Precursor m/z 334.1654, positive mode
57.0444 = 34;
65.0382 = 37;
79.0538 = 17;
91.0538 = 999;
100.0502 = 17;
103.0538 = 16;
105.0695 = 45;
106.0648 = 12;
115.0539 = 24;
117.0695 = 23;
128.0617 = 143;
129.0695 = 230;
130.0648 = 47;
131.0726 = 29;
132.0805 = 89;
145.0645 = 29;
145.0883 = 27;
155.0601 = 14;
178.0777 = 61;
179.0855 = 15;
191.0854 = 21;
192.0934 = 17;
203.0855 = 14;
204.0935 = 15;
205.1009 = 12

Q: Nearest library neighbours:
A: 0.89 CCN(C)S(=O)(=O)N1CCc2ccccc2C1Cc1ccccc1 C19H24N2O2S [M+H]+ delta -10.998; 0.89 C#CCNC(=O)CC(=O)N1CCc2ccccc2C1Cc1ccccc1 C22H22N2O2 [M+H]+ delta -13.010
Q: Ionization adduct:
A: [M+H]+
Q: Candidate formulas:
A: C19H19N5O (-2.5 ppm), C16H28FNOS2 (-4.5 ppm), C12H24N5O4P (+4.6 ppm), C11H26ClF2N5S (+4.7 ppm); 18 CHNOPSFCl formulas within 5 ppm
Q: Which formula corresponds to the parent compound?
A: C19H19N5O
Q: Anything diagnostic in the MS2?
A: 91.0538 = benzyl/tropylium
Q: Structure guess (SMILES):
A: O=C(Cn1cnnn1)N1CCc2ccccc2C1Cc1ccccc1
Q: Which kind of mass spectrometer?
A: Orbitrap ID-X
Q: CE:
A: NCE 60
